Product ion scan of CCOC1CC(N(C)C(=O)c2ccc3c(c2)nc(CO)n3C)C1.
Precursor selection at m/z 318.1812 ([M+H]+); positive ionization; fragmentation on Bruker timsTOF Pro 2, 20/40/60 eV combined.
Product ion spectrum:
{"productMz": [131.062, 143.061, 144.069, 159.093, 161.072, 172.064, 187.088, 189.067, 198.067, 212.083, 213.091, 227.106, 228.114, 246.125, 318.183], "RelativeIntensity": [4, 4, 28, 10, 5, 11, 9, 52, 11, 6, 23, 4, 12, 10, 100], "assignment": ["C8H7N2+", "C9H7N2+", "C9H8N2+", "", "C9H9N2O+", "C10H8N2O+", "C11H11N2O+", "C10H9N2O2+", "C11H8N3O+", "C12H10N3O+", "", "", "C13H14N3O+", "C13H16N3O2+", "C17H24N3O3+"]}
